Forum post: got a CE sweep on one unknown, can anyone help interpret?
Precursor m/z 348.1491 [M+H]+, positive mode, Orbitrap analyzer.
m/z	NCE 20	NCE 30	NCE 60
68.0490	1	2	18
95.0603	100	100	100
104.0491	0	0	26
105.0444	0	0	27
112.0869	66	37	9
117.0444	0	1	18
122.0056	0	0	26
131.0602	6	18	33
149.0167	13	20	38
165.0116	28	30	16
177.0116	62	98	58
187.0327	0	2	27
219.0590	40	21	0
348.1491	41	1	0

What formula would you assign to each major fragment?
219.0590 C11H11N2OS+, 177.0116 C8H5N2OS+, 165.0116 C7H5N2OS+, 149.0167 C7H5N2S+, 131.0602 C8H7N2+, 122.0056 C6H4NS+, 117.0444 C7H5N2+, 112.0869 C5H10N3+
Empirical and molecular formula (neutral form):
C16H21N5O2S
Predicted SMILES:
CCCCNc1cc(C#N)ccc1S(=O)(=O)NCCc1cn[nH]c1
